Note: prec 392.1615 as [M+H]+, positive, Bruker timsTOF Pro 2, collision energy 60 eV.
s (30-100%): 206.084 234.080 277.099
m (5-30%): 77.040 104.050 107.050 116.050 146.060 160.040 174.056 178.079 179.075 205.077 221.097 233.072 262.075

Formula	C22H21N3O4
Smiles	C(=O)(c1cn(-c2ccccc2)nc1-c1cccc(OC)c1)N1CCC(C(=O)O)C1
